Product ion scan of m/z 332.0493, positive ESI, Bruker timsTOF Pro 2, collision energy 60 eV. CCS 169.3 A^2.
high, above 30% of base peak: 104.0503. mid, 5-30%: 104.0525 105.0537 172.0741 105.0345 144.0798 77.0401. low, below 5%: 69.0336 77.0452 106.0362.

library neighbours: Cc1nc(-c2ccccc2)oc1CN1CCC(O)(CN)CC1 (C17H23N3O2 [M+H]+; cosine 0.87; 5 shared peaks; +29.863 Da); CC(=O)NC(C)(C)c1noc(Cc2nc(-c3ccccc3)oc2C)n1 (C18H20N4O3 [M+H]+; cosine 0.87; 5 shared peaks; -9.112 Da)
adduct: [M+H]+
formula: C17H14ClNO2S
smiles: c1ccc(Cl)cc1S(=O)Cc1nc(-c2ccccc2)oc1C
